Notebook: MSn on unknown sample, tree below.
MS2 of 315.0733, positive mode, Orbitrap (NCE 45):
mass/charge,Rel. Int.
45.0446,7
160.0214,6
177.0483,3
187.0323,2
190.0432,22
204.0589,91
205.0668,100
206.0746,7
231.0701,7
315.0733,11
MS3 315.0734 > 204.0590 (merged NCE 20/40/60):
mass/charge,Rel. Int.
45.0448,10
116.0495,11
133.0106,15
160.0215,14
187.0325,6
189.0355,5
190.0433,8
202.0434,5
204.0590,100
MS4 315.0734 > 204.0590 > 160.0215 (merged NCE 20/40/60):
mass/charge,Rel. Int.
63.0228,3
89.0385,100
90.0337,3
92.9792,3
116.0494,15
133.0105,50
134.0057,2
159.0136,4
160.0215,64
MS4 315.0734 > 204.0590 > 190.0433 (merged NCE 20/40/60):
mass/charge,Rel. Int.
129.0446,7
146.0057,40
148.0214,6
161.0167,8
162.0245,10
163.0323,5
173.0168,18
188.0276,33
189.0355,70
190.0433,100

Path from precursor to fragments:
C15H15N4S2+ -(C5H5NS)-> C10H10N3S+ -(CH4N2)-> C9H6NS+
C15H15N4S2+ -(C5H5NS)-> C10H10N3S+ -(CH2)-> C9H8N3S+
Adduct: [M+H]+
Formula: C15H14N4S2
Smiles: C(=NNc1ncnc2sc3c(c12)CCCC3)c1cccs1
Name: 2-thiophenecarbaldehyde 5,6,7,8-tetrahydro[1]benzothieno[2,3-d]pyrimidin-4-ylhydrazone
